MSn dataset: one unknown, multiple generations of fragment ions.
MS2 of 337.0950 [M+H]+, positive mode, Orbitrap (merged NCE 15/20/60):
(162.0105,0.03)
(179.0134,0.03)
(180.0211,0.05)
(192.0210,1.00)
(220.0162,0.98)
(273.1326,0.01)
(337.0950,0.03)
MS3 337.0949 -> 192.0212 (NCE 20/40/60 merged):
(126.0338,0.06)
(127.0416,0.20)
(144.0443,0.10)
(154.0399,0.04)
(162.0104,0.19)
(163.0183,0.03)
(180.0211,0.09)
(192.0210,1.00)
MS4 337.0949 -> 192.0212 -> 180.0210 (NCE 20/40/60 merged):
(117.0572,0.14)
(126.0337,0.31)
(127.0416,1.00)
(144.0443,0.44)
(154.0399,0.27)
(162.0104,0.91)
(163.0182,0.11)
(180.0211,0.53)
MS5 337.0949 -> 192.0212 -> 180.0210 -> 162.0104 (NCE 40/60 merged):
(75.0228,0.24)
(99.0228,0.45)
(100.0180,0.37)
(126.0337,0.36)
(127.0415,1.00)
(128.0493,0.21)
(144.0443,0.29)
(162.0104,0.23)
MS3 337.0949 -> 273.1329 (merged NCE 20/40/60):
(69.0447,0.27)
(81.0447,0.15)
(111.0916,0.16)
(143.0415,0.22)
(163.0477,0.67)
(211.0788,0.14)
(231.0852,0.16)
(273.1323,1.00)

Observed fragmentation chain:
C16H18ClN2O4+ -(C6H11NO3)-> C10H7ClNO+ -(C)-> C9H7ClNO+ -(H2O)-> C9H5ClN+
Formula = C16H17ClN2O4
Smiles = O=C(O)CCCCNC(=O)COc1ccc(Cl)c2cccnc12
